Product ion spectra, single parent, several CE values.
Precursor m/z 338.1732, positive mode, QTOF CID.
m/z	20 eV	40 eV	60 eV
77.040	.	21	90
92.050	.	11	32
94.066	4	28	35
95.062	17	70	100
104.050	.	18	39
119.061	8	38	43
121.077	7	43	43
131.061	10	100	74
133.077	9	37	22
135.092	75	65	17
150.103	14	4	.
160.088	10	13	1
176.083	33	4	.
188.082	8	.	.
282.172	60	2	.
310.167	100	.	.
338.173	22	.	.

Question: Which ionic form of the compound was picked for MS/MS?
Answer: [M+H]+
Question: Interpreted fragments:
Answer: 176.083 C9H10N3O+; 160.088 C9H10N3+; 150.103 C8H12N3+; 135.092 C8H11N2+; 133.077 C8H9N2+; 131.061 C8H7N2+; 121.077 C7H9N2+; 119.061 C7H7N2+
Question: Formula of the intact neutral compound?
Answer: C17H19N7O
Question: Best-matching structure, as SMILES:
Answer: Cn1cc(CC2CN(C(=O)Cn3nnnc3-c3ccccc3)C2)cn1
